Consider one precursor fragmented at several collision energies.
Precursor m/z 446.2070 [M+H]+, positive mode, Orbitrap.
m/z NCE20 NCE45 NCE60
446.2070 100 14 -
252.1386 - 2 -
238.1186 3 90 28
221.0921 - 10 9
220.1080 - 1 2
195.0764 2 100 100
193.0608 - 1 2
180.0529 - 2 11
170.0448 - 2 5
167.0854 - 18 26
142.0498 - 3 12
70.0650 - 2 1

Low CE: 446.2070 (C26H28N3O4+) most intense. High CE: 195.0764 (C9H11N2O3+) most intense.
1. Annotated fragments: 238.1186 C11H16N3O3+; 221.0921 C11H13N2O3+; 195.0764 C9H11N2O3+; 180.0529 C8H8N2O3+; 167.0854 C13H11+
2. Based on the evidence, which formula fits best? C26H27N3O4
3. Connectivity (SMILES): C(=O)(CC(c1ccccc1)c1ccccc1)NCCN1CCn2cc(OC)c(=O)cc2C1=O
